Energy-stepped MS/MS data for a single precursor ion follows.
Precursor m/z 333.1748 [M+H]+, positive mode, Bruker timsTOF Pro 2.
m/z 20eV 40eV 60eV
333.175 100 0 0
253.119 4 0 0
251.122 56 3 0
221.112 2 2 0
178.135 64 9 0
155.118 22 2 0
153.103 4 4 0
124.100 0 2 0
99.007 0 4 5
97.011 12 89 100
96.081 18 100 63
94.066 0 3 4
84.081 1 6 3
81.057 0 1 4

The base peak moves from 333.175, C17H25N4OS+, at the lowest energy to 97.011, C5H5S+, at the highest.
Assign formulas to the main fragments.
251.122 C13H19N2OS+, 178.135 C10H16N3+, 155.118 C8H15N2O+, 97.011 C5H5S+, 96.081 C6H10N+
Formula:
C17H24N4OS
What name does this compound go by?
N-methyl-2-{2-[(4-methyl-1H-pyrazol-1-yl)methyl]pyrrolidin-1-yl}-N-[(thiophen-2-yl)methyl]acetamide
SMILES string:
Cc1cnn(CC2CCCN2CC(=O)N(C)Cc2cccs2)c1
